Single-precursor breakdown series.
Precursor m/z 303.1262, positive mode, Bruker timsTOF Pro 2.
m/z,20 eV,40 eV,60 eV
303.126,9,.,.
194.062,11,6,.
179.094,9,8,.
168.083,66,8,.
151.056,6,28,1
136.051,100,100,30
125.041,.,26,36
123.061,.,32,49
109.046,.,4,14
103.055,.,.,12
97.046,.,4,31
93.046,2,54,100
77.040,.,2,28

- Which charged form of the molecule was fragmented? [M+H]+
- Give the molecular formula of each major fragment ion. 194.062 C10H9FNO2+, 168.083 C9H11FNO+, 151.056 C9H8FO+, 125.041 C7H6FO+, 123.061 C8H8F+, 109.046 C7H6F+, 97.046 C6H6F+
- Deduce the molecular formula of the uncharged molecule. C15H15FN4O2
- Top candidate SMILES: O=C(NCc1ncccn1)N1CCOc2cc(F)ccc2C1
